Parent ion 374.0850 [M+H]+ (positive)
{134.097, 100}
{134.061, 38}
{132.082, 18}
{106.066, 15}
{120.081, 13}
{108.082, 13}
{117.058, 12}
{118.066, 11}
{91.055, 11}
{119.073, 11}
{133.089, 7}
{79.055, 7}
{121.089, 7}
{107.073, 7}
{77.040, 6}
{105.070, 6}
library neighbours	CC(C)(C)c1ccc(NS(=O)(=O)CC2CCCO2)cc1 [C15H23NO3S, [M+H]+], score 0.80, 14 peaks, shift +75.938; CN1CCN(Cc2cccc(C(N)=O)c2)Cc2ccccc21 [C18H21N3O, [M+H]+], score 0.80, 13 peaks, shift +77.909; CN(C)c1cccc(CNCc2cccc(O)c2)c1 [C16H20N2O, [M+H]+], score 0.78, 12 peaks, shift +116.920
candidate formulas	C9H20ClF3N3O5P (-1.1 ppm), C14H16F5NO3S (+1.7 ppm), C14H19N3O5S2 (+3.0 ppm), C13H22Cl2FN3O2S (-4.4 ppm); 139 CHNOPSFCl formulas within 10 ppm
formula	C14H19N3O5S2
fragments	134.097 C9H12N+; 133.089 C9H11N+; 132.082 C9H10N+; 77.040 C6H5+
smiles	Cc1conc1NS(=O)(=O)c1c(C)cc(C)c(NS(C)(=O)=O)c1C
instrument	Bruker timsTOF Pro 2
collision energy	60 eV
ccs	175.7
